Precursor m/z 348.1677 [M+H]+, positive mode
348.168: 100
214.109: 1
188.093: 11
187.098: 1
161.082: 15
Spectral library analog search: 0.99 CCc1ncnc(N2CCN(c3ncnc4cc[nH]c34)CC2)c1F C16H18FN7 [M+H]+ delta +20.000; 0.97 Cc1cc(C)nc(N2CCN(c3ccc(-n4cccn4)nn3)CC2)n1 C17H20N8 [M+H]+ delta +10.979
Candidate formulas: C9H18F5N9 (-0.3 ppm), C17H17N9 (-0.8 ppm), C19H20F3N3 (-1.5 ppm), C15H29Cl2F2NO (+2.9 ppm), C14H18FN9O (-4.1 ppm); 24 CHNOPSFCl formulas within 5 ppm
Write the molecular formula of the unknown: C17H17N9
What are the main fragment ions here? 188.093 C9H10N5+, 161.082 C8H9N4+
Rings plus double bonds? 14
List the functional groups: piperazine; pyrazole; pyrimidine
Any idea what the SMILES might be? c1cnc(N2CCN(c3cc(-n4cccn4)ncn3)CC2)c2ccnn12
Instrument: Orbitrap ID-X
Which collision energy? NCE 20%
